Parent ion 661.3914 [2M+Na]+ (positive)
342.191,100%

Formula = C16H25N5O2
Instrument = Bruker timsTOF Pro 2
Collision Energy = 40 eV
Ccs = 265.3
